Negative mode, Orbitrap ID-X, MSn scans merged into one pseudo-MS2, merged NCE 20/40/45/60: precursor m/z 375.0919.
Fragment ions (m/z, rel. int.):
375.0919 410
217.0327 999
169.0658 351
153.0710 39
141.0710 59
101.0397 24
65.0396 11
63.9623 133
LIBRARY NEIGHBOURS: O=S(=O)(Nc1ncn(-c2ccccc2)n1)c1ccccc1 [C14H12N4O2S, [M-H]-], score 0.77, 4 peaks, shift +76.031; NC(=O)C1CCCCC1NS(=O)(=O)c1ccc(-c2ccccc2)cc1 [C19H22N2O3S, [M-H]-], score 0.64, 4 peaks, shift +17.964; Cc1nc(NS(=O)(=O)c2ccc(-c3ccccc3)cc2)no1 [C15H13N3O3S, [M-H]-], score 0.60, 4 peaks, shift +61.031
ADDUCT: [M-H]-
CANDIDATE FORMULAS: C20H16N4O2S (-0.6 ppm), C14H19Cl2FN6O (+2.7 ppm), C13H22F2O8S (-3.1 ppm), C14H18ClF5N2O2 (+3.9 ppm), C14H27Cl2O5P (+4.9 ppm); 71 CHNOPSFCl formulas within 5 ppm
FORMULA: C20H16N4O2S
FRAGMENTS: 217.0327 C12H9O2S-; 153.0710 C12H9-; 63.9623 O2S-
RDBE: 15
SMILES: O=S(=O)(Nc1cc(-c2cccnc2)[nH]n1)c1cccc(-c2ccccc2)c1
